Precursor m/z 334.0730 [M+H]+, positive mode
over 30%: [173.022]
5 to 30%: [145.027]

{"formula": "C14H14F3NO3S", "fragments": "173.022 C8H4F3O+; 145.027 C7H4F3+", "smiles": "COC(=O)C1(NC(=O)c2ccc(C(F)(F)F)cc2)CCSC1", "instrument": "Bruker timsTOF Pro 2", "collision_energy": "40 eV", "ccs": "170.3"}
